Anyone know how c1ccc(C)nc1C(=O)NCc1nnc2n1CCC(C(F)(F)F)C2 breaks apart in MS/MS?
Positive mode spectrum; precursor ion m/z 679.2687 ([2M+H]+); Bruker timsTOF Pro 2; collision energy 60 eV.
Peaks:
[340.1384,1000]
[204.0747,692]
[94.0646,37]
[92.0504,83]
Ion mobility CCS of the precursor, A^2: 248.2
